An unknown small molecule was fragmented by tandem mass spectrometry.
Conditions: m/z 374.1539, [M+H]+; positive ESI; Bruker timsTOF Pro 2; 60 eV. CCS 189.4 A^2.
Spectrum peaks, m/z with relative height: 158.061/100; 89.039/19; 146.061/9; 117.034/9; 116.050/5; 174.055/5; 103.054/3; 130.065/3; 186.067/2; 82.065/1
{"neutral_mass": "373.1460", "precursor_ion": "C19H24N3O3S+", "fragments": "158.061 C10H8NO+, 146.061 C9H8NO+, 89.039 C7H5+", "formula": "C19H23N3O3S", "rdbe": "10", "groups": "tertiary amine; sulfonamide; benzene ring; piperidine", "smiles": "Cc1nc(-c2ccc(S(=O)(=O)N3CCC(N4CC=CC4)CC3)cc2)co1"}
